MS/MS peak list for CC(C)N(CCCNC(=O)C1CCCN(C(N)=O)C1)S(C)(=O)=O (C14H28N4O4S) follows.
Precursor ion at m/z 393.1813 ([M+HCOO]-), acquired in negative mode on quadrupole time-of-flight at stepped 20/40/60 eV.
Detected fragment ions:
63.963	39	O2S-
76.970	22	CHO2S-
78.986	70	CH3O2S-
136.044	319	C4H10NO2S-
226.193	533	C12H24N3O-
262.123	141	C10H20N3O3S-
304.172	999	C13H26N3O3S-
347.177	539	C14H27N4O4S-
393.183	228
